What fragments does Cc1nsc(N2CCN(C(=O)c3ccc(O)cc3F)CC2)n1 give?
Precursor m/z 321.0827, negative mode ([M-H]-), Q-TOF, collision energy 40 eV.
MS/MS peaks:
71.9910	15
91.0192	5
110.0173	16
110.0726	100
111.0251	40
114.0137	14
160.0405	12
180.0458	6
183.0717	60
228.0770	13
248.0854	64
321.0842	40
CCS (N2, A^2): 178.3
